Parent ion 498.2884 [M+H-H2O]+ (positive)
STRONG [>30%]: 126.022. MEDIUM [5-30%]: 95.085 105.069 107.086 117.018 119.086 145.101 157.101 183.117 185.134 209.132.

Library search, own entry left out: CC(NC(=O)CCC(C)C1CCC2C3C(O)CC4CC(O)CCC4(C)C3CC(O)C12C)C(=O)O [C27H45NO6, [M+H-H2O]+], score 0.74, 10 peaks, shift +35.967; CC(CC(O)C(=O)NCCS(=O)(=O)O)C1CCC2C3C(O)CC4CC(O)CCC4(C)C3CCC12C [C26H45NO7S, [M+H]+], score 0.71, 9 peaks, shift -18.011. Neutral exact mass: 515.2917. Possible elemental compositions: C26H45NO7S (0.0 ppm), C23H45F3N3O2PS (-1.0 ppm), C35H37N3O (-3.8 ppm); 72 CHNOPSFCl formulas within 5 ppm. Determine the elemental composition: C26H45NO7S. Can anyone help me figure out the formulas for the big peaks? 183.117 C14H15+; 157.101 C12H13+; 145.101 C11H13+; 126.022 C2H8NO3S+; 119.086 C9H11+; 107.086 C8H11+; 105.069 C8H9+; 95.085 C7H11+. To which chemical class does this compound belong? Lipids and lipid-like molecules > Steroids and steroid derivatives. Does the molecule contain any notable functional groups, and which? amide, alcohol, sulfonic acid, steroid-type tetracycle. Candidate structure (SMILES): OC1CC2C(C(O)CC3CC(O)CCC32C)C2CCC(C(C)CCC(=O)NCCS(=O)(=O)O)C12C. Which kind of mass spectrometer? Orbitrap ID-X. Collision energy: NCE 60%.
